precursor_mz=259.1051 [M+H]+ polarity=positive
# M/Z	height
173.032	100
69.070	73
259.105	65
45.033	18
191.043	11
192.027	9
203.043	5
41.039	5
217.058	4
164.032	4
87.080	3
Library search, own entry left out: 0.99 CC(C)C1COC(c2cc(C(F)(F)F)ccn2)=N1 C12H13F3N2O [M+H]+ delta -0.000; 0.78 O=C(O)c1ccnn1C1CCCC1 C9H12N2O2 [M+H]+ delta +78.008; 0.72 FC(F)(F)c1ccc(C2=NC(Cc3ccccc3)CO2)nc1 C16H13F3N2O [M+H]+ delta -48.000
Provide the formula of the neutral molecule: C12H13F3N2O
Any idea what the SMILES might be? CC(C)C1COC(c2ccc(C(F)(F)F)cn2)=N1
Which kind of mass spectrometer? Orbitrap ID-X
Which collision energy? 30% (normalized)
